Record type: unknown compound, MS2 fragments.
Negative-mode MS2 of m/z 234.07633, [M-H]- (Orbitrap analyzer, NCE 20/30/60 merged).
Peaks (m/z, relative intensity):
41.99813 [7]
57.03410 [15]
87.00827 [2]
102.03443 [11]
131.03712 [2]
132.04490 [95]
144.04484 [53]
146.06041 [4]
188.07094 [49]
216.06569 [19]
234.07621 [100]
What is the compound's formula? C12H13NO4
Which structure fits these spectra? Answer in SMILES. CC(O)(CN1Cc2ccccc2C1=O)C(=O)O
